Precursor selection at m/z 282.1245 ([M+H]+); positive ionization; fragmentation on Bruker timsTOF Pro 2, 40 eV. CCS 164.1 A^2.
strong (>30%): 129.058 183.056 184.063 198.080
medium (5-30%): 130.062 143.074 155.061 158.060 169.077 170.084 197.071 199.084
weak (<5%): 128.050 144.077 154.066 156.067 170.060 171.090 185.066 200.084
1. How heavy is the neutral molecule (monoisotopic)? 281.1164
2. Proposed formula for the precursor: C16H16N3O2+
3. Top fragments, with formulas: 183.056 C11H7N2O+; 155.061 C10H7N2+; 129.058 C9H7N+
4. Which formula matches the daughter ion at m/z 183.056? C11H7N2O+
5. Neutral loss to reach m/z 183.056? C5H9NO
6. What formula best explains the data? C16H15N3O2
7. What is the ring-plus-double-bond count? 11
8. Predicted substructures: amide, benzene ring, pyridine
9. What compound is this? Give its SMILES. Cc1noc(C)c1N(C)C(=O)c1cccc2ncccc12
